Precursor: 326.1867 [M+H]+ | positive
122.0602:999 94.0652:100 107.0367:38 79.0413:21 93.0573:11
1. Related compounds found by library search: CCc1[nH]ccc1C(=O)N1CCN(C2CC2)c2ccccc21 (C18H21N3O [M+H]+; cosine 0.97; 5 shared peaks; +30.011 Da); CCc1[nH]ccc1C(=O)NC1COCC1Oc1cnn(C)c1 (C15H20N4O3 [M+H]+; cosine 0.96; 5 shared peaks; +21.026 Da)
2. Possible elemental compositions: C19H23N3O2 (+1.2 ppm), C13H25F2N3O4 (-5.8 ppm), C14H29FNO4P (-7.4 ppm); 28 CHNOPSFCl formulas within 10 ppm
3. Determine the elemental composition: C19H23N3O2
4. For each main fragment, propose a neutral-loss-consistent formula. 122.0602 C7H8NO+, 107.0367 C6H5NO+, 94.0652 C6H8N+
5. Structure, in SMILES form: CCc1[nH]ccc1C(=O)NCC1CC(=O)N(C)C1c1ccccc1
6. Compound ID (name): 2-ethyl-N-{[(2R,3S)-1-methyl-5-oxo-2-phenylpyrrolidin-3-yl]methyl}-1H-pyrrole-3-carboxamide
7. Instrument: Bruker timsTOF Pro 2
8. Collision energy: 40 eV
9. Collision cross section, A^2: 179.9
